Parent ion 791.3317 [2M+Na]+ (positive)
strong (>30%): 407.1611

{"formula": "C19H21FN6O2", "instrument": "Bruker timsTOF Pro 2", "collision_energy": "40 eV", "ccs": "269.4"}
